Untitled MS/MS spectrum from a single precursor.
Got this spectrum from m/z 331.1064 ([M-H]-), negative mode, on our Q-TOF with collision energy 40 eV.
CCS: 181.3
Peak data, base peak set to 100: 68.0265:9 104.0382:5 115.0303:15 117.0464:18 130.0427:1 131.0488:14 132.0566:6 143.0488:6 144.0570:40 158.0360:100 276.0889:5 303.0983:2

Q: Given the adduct [M-H]-, what is the neutral mass? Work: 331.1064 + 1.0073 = 332.1137 Da.
formula_candidates=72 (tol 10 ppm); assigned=C16H12N8O; error=+0.8 ppm; rdbe=15
Product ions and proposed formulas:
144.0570 C8H6N3-, loss of C8H5N5O
68.0265 C2H2N3-, loss of C14H9N5O
Everything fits c1ccc(-n2cnnn2)cc1NC(=O)c1ccc(-n2cncn2)cc1, a C16H12N8O molecule.
